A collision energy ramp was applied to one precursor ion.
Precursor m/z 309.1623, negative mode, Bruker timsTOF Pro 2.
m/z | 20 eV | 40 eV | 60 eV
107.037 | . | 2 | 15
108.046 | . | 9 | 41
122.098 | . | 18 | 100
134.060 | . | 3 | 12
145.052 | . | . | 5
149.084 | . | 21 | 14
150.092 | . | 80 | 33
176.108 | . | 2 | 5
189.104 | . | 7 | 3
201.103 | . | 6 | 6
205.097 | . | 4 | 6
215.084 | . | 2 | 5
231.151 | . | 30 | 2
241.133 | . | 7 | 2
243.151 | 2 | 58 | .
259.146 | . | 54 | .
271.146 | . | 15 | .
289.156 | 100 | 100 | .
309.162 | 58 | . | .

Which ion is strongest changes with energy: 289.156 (C16H21N2O3-) at the low end, 122.098 (C8H12N-) at the high end.
- PRECURSOR_TYPE: [M-H]-
- Note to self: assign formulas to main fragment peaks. 289.156 C16H21N2O3-, 271.146 C13H20FN2O3-, 259.146 C15H19N2O2-, 243.151 C12H20FN2O2-, 231.151 C14H19N2O-, 150.092 C9H12NO-, 149.084 C9H11NO-, 134.060 C8H8NO-
- Which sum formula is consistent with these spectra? C16H23FN2O3
- Structure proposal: C1N(C(=O)c2cc(O)nc(CC(C)C)c2)CCCC1(F)CO
